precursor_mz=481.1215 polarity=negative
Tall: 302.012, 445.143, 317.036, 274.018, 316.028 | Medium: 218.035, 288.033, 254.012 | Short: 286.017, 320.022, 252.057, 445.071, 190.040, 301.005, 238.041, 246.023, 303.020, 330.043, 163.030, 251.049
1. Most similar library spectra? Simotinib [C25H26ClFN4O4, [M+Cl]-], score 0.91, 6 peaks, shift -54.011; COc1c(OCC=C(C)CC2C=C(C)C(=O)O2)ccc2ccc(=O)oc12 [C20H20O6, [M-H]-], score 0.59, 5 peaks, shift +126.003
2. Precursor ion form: [M+Cl]-
3. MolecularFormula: C22H24ClFN4O3
4. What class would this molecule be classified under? Benzodiazines
5. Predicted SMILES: COc1cc2ncnc(Nc3ccc(F)c(Cl)c3)c2cc1OCCCN1CCOCC1
6. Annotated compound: Gefitinib
7. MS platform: Orbitrap ID-X, MSn scans merged into one pseudo-MS2
8. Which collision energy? merged NCE 15/20/40/60
